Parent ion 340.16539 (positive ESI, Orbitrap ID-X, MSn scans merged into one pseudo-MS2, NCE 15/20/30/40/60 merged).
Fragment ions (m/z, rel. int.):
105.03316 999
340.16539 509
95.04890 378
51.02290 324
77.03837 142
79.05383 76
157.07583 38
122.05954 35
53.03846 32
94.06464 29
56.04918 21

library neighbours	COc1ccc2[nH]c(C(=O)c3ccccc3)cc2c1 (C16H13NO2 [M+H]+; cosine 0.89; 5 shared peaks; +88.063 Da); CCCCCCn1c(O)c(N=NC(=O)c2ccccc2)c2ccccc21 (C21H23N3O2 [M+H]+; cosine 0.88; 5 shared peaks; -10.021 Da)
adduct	[M+H]+
formula	C19H21N3O3
fragments	105.03316 C7H5O+; 77.03837 C6H5+; 51.02290 C4H3+
diagnostic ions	105.03316 = benzoyl, 77.03837 = phenyl
groups	amide; benzene ring; pyridine; piperazine
name	4-(4-benzoylpiperazine-1-carbonyl)-6-ethyl-1,2-dihydropyridin-2-one
smiles	c1(C(=O)N2CCN(C(=O)c3cc(CC)[nH]c(=O)c3)CC2)ccccc1
